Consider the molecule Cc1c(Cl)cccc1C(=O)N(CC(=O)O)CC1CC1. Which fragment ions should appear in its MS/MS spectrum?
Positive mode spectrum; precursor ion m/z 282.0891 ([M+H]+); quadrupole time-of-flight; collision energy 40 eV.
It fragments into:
peaks <- data.frame(mz_values = c(89.039, 99.001, 125.016, 153.011),
  intensity_values = c(63, 37, 1000, 865))
CCS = 161.6
